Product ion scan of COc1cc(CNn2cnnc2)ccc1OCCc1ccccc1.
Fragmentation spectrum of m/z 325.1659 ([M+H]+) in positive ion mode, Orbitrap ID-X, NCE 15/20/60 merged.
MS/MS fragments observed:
79.054 5 C6H7+
81.057 3
103.054 3 C8H7+
105.070 37 C8H9+
109.052 4
120.044 4 C7H6NO+
124.052 3 C7H8O2+
137.047 37
152.070 19 C8H10NO2+
256.133 100 C16H18NO2+
325.167 2
